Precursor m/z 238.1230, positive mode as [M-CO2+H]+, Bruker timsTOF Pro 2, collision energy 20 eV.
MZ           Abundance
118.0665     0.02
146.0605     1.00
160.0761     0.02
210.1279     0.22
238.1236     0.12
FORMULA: C17H15NO3
FRAGMENTS: 210.1279 C15H16N+; 146.0605 C9H8NO+
GROUPS: carboxylic acid, amide, benzene ring
SMILES: c1ccc2c(c1)C(C(=O)Nc1ccc(C)c(C(=O)O)c1)C2
